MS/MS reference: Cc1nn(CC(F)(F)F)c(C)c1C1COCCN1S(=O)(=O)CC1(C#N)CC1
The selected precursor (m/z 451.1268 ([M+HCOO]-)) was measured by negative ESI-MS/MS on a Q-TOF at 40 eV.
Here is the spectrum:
strong (>30%): 219.075 [C9H10F3N2O-]
medium (5-30%): 136.062 136.064 [C7H8N2O-] 159.059 179.059 179.063 219.082
weak (<5%): 136.076 [C8H10NO-]
